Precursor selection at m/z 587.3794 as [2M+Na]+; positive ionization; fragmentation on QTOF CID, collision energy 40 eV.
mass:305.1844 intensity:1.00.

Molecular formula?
C15H26N2O3
Fragmentation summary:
305.1844 C15H26N2NaO3+
